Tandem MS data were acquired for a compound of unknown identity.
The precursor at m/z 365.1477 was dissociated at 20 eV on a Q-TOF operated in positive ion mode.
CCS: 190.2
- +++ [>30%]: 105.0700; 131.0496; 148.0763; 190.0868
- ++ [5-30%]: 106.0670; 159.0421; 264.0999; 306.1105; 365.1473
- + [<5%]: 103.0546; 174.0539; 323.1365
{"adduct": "[M+H]+", "neutral_mass": "364.1399", "precursor_ion": "C19H20F3N2O2+", "fragments": "306.1105 C17H15F3NO+; 190.0868 C11H12NO2+; 159.0421 C8H6F3+; 131.0496 C9H7O+; 105.0700 C8H9+", "formula": "C19H19F3N2O2", "rdbe": "10", "groups": "amide, benzene ring, trifluoromethyl", "smiles": "CC(=O)NC(CC(=O)NCc1ccc(C(F)(F)F)cc1)c1ccccc1"}
